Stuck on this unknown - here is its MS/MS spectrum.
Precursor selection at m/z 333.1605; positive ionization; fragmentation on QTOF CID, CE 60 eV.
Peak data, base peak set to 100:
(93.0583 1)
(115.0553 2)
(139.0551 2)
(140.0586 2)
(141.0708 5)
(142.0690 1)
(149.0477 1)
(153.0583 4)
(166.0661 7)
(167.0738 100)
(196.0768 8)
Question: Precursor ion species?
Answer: [M+H]+
Question: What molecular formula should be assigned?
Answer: C21H20N2O2
Question: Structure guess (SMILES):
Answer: COc1ccc(C)cc1NC(=O)c1cccc(-c2ccccn2)c1C
